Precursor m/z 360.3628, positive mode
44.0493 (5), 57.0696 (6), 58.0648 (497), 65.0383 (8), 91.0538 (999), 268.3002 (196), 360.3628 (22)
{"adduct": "[M]+", "formula": "C25H46N+", "fragments": "268.3002 C18H38N+; 91.0538 C7H7+; 58.0648 C3H8N+", "class": "Benzene and substituted derivatives / Phenylmethylamines", "smiles": "CCCCCCCCCCCCCCCC[N+](C)(C)Cc1ccccc1", "name": "Cetalkonium", "instrument": "Orbitrap ID-X", "collision_energy": "45% (normalized)"}
